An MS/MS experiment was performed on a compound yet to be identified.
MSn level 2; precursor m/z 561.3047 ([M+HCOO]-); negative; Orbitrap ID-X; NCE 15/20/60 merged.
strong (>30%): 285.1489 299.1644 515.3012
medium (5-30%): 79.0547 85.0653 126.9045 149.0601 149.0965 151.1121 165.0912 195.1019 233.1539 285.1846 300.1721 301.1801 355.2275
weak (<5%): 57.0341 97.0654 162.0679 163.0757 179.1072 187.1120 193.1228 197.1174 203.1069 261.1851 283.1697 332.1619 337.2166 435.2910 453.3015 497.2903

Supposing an [M+HCOO]- ion, M works out to 561.3047 - 44.9982 = 516.3065 Da.
Exam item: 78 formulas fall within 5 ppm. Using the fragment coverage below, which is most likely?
C27H44N6S2 -0.8 ppm, 79%
C26H40N6O5 +0.9 ppm, 79%
C31H45FO3S -1.6 ppm, 79%
C29H39F3N4O -2.1 ppm, 79%
C30H44O7 -4.3 ppm, 99%
A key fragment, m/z 497.2903, matches C30H41O6- derived from C30H44O7 and has no counterpart in C27H44N6S2.
C30H44O7 explains the most fragment signal, so it is taken as the formula (-4.3 ppm, 9 rings plus double bonds).
Fragments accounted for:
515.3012 C30H43O7-, loss of formic acid from the adduct (CH2O2)
301.1801 C19H25O3-, loss of C12H20O6
300.1721 C19H24O3-, loss of C12H21O6
299.1644 C19H23O3-, loss of C12H22O6
285.1489 C18H21O3-, loss of C13H24O6
151.1121 C10H15O-, loss of C21H30O8
149.0601 C9H9O2-, loss of C22H36O7
Matched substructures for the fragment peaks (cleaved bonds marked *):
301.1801 *C1(C)CC(=O)C2=C(C(O)CC3C(C)(C)C(=O)CCC23C)C1(*)C
300.1721 *C1(C)CC(=O)C2=C(C(O)CC3C(C)(C)C(=O)CCC23C)C1(*)C
299.1644 *C1(C)CC(=O)C2=C(C(O)CC3C(C)(C)C(=O)CCC23C)C1(*)C
151.1121 *CC1C(*)(C)CCC(=O)C1(C)C
What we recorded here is Ganoderic acid A, with formula C30H44O7 and SMILES CC(CC(=O)CC(C)C1CC(O)C2(C)C3=C(C(=O)CC12C)C1(C)CCC(=O)C(C)(C)C1CC3O)C(=O)O.
Biosynthetic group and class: Terpenoids; Triterpenoids; Lanostane, Tirucallane and Euphane triterpenoids
